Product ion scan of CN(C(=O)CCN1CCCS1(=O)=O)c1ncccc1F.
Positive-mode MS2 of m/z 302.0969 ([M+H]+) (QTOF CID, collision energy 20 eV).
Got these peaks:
127.0675 65
134.0279 100
176.0387 4
181.0785 7
302.0978 17
